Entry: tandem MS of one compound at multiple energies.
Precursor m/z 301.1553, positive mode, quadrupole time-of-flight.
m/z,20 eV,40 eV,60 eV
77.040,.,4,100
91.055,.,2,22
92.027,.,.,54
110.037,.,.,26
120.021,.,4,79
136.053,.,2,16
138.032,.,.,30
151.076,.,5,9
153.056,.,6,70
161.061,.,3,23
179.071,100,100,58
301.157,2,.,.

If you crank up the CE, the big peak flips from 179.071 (C10H11O3+) to 77.040 (C6H5+).
1. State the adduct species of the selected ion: [M+H]+
2. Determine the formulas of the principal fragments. 179.071 C10H11O3+, 161.061 C10H9O2+, 153.056 C8H9O3+, 136.053 C8H8O2+, 120.021 C7H4O2+, 110.037 C6H6O2+, 92.027 C6H4O+, 91.055 C7H7+
3. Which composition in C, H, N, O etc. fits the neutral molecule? C17H20N2O3
4. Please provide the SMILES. COc1cc(CNC(C)c2cccnc2)cc2c1OCCO2
